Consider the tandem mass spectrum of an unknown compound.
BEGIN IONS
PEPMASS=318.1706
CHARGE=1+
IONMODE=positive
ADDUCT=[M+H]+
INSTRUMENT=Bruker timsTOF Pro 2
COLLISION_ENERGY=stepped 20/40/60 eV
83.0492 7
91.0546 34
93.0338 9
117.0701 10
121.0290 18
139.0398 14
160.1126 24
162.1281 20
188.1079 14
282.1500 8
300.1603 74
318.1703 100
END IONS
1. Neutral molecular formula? C18H23NO4
2. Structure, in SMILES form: O=C(C1=CC(O)C(O)C(O)C1)N1CCCC1Cc1ccccc1
